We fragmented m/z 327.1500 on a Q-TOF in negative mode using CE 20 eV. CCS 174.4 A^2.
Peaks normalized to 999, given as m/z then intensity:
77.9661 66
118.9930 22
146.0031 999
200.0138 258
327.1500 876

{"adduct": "[M-H]-", "neutral_mass": "328.1569", "formula": "C14H24N4O3S", "precursor_ion": "C14H23N4O3S-", "fragments": "200.0138 C6H6N3O3S-; 146.0031 C3H4N3O2S-; 77.9661 NO2S-", "smiles": "CC(C)CCN(C(=O)CCn1cc(S(N)(=O)=O)cn1)C1CC1"}
